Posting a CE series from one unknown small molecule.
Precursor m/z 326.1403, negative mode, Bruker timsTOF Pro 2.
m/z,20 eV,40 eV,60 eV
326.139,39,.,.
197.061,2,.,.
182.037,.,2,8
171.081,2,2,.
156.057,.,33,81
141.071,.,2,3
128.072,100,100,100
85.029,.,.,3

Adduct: [M-H]-
Fragments: 156.057 C11H8O-, 128.072 C6H10NO2-
Formula: C19H21NO4
Smiles: COc1ccc2cccc(CC(=O)N3CCC(C)(C(=O)O)C3)c2c1
